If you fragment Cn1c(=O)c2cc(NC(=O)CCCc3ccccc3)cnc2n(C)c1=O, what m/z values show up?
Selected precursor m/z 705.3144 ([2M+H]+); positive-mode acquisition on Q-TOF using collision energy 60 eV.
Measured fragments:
{"ions": [[91.0542, 32, "C7H7+"], [147.0801, 43, "C10H11O+"], [205.0722, 21, "C9H9N4O2+"], [207.0886, 188, "C9H11N4O2+"], [275.1156, 46, "C13H15N4O3+"], [296.1382, 23], [353.1616, 1000, "C19H21N4O3+"]]}
CCS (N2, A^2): 252.2
